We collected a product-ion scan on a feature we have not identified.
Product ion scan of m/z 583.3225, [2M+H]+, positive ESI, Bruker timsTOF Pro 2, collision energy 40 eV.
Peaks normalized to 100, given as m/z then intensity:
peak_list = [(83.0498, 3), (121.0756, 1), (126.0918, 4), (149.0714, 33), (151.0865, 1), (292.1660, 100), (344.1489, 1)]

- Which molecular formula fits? C15H21N3O3
- Substructure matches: amide, morpholine, pyrazole
- Annotated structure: N1(C(=O)c2cnn(C)c2C2CC2)CCOC2(CCOC2)C1
